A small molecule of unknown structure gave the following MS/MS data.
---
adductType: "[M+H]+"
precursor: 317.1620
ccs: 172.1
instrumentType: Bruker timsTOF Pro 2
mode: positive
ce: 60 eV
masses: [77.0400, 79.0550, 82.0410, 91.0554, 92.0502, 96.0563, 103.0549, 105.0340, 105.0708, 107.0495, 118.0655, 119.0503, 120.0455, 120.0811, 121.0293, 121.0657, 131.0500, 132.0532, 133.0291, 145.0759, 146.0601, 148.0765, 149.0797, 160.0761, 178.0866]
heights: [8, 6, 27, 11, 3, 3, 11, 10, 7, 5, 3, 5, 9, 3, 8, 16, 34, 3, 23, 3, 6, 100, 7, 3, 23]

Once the [M+H]+ adduct is accounted for, M = 317.1620 - 1.0073 = 316.1547 Da.
Filtering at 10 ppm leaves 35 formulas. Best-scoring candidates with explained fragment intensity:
C16H20N4O3 +3.7 ppm, 100%
C10H21N8O2P +7.0 ppm, 100%
C9H17FN10O2 +8.6 ppm, 100%
Equal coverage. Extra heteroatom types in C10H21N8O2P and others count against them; C16H20N4O3 stands (+3.7 ppm, RDBE 9).
Given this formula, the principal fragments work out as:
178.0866 C10H12NO2+, loss of C6H9N3O
148.0765 C9H10NO+, loss of C7H11N3O2
133.0291 C8H5O2+, loss of C8H16N4O
131.0500 C9H7O+, loss of C7H14N4O2
82.0410 C3H4N3+, loss of C13H17NO3
Observed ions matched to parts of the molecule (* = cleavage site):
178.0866 *C(=O)C1c2ccccc2OCCN1*
148.0765 *C1c2ccccc2OCCN1*
133.0291 *c1ccccc1C(*)C(=O)O
82.0410 *Cc1ncnn1*
Final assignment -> 4-{[1-(propan-2-yl)-1H-1,2,4-triazol-5-yl]methyl}-2,3,4,5-tetrahydro-1,4-benzoxazepine-5-carboxylic acid, C16H20N4O3, n1cnc(CN2CCOc3ccccc3C2C(=O)O)n1C(C)C
Without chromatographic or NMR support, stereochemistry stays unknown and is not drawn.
